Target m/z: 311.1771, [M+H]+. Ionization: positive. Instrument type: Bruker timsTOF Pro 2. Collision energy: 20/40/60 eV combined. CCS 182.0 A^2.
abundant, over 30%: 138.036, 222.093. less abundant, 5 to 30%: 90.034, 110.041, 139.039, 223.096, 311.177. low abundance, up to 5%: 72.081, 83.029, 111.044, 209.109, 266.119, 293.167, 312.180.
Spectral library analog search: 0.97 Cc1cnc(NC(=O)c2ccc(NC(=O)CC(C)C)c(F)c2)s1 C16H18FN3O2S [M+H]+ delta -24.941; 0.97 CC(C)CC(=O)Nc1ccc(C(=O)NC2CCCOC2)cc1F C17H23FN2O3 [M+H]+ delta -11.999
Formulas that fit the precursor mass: C16H23FN2O3 (+1.8 ppm), C24H22 (-7.5 ppm), C14H22F4N2O (+9.7 ppm); 26 CHNOPSFCl formulas within 10 ppm
What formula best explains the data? C16H23FN2O3
Structure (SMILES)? CCN(CCO)C(=O)c1ccc(NC(=O)CC(C)C)c(F)c1
